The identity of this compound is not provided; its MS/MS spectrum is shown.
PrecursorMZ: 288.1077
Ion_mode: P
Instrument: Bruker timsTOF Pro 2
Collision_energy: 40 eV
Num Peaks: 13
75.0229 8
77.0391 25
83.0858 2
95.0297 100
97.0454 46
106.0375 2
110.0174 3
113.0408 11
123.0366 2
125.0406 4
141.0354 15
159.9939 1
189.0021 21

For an [M+H]+ ion, the uncharged species has mass 288.1077 - 1.0073 = 287.1004 Da.
Mass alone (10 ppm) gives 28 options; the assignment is C13H18FNO3S, error +4.5 ppm, RDBE 5.
Fragment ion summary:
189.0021 C7H6FO3S+, loss of C6H13N
125.0406 C7H6FO+, loss of C6H13NO2S
113.0408 C6H6FO+, loss of C7H13NO2S
97.0454 C6H6F+, loss of C7H13NO3S
95.0297 C6H4F+, loss of C7H15NO3S
77.0391 C6H5+, loss of C7H14FNO3S; phenyl
75.0229 C6H3+, loss of C7H16FNO3S
Formula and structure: C13H18FNO3S; COc1ccc(F)cc1S(=O)(=O)NC1CCCCC1
